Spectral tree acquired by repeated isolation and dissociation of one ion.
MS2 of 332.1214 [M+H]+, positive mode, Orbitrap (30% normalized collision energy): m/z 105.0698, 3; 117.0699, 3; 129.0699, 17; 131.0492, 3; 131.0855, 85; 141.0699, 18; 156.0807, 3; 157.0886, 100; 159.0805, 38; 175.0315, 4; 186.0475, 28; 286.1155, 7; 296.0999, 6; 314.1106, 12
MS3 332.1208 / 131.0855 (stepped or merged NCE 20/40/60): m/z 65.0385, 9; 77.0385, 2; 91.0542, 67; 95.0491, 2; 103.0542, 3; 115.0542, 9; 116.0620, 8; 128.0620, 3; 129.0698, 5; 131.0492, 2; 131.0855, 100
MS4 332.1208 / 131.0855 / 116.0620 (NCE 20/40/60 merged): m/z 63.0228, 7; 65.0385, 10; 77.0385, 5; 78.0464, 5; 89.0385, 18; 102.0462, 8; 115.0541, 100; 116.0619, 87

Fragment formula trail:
C17H16F2N3O2+, minus C7H5F2N3O2 gives C10H11+, minus CH3 gives C9H8+
{"formula": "C17H15F2N3O2", "smiles": "O=C(c1cc(C(F)F)ncn1)N1CCC2(C1)OCc1ccccc12"}
